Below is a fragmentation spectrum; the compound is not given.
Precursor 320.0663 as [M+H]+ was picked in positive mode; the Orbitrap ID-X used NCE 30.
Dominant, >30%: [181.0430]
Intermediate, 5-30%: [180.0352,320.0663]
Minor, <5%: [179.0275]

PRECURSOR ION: C15H12F2N3OS+
FRAGMENTS: 181.0430 C8H9N2OS+, 180.0352 C8H8N2OS+, 179.0275 C8H7N2OS+
FORMULA: C15H11F2N3OS
NAME: 3-[(2,6-difluorobenzylidene)amino]-5,6-dimethylthieno[2,3-d]pyrimidin-4(3H)-one
SMILES: Fc1cccc(F)c1C=Nn1cnc2sc(C)c(C)c2c1=O
